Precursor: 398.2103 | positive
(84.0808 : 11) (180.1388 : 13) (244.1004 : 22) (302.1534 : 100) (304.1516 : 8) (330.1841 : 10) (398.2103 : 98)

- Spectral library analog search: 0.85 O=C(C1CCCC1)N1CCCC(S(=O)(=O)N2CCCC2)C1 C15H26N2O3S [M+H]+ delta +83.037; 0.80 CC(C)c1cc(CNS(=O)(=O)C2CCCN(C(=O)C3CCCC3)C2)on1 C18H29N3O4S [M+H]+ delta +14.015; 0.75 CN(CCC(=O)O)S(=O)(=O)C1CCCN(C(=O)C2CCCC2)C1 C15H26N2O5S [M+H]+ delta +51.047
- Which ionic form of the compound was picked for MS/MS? [M+H]+
- Possible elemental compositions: C17H33F2N3OS2 (-0.7 ppm), C19H31N3O4S (-1.3 ppm), C19H28FN3O5 (+4.3 ppm), C20H27N7S (-4.6 ppm), C24H28FNO3 (-5.8 ppm); 67 CHNOPSFCl formulas within 10 ppm
- What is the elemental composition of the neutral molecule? C19H31N3O4S
- What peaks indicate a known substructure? 84.0808 = tetrahydropyridinium (piperidine type)
- Functional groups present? amide; sulfonamide; piperidine; piperazine
- What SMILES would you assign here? O=C(C1CC1)N1CCN(S(=O)(=O)C2CCCN(C(=O)C3CCCC3)C2)CC1
- MS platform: Bruker timsTOF Pro 2
- CE: 20 eV
- CCS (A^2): 188.9
